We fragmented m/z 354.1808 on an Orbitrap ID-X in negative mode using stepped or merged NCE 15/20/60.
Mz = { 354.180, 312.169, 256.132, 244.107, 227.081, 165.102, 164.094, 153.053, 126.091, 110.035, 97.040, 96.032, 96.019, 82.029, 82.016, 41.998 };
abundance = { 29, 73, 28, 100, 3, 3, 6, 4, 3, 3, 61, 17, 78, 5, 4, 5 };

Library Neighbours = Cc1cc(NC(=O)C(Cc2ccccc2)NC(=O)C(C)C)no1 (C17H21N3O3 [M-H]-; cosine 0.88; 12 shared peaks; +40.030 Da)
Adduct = [M-H]-
Candidate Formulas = C16H29F3NO2P (-2.0 ppm), C8H22F5N9O (+3.7 ppm), C12H26FN5O6 (+3.8 ppm), C20H25N3O3 (-4.3 ppm); 22 CHNOPSFCl formulas within 5 ppm
Formula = C20H25N3O3
Precursor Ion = C20H24N3O3-
Fragments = 312.169 C18H22N3O2-; 256.132 C16H18NO2-; 244.107 C13H14N3O2-; 97.040 C4H5N2O-; 96.032 C4H4N2O-
Diagnostic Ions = 41.998 = cyanate
Smiles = Cc1cc(NC(=O)C(Cc2ccccc2)NC(=O)C2CCCCC2)no1
